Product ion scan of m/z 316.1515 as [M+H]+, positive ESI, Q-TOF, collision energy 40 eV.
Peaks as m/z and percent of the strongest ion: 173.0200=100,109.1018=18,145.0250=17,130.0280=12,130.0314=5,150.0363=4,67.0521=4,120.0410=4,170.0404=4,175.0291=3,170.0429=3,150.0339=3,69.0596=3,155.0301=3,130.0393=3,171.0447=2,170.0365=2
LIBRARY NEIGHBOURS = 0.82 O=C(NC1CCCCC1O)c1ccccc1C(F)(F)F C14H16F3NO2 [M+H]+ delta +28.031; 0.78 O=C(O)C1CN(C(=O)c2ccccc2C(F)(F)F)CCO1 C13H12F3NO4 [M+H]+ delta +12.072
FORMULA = C16H20F3NO2
PRECURSOR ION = C16H21F3NO2+
FRAGMENTS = 145.0250 C7H4F3+; 130.0280 C8H4NO+; 109.1018 C8H13+
GROUPS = amide, alcohol, benzene ring, trifluoromethyl
SMILES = O=C(NCC1(O)CCCCCC1)c1ccccc1C(F)(F)F
